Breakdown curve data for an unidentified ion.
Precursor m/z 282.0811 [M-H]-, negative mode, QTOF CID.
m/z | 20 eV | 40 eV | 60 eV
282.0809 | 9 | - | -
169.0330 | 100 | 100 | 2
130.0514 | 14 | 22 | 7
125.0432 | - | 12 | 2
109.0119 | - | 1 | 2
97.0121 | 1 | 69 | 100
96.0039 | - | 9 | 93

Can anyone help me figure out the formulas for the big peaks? 130.0514 C5H8NO3-, 125.0432 C7H9S-, 97.0121 C5H5S-, 96.0039 C5H4S-
MolecularFormula: C13H17NO4S
SMILES: O=C(O)C1COCCN1C(=O)CCCc1cccs1
Proper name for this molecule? 4-[4-(thiophen-2-yl)butanoyl]morpholine-3-carboxylic acid
